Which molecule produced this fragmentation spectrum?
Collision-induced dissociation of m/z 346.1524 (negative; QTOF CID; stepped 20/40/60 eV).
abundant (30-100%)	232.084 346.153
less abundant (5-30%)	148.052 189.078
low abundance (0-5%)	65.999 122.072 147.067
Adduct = [M-H]-
Formula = C16H21N5O4
Smiles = n1c(C)cc(C)nc1-n1[nH]c(C(=O)NCCC(=O)OCCC)cc1=O
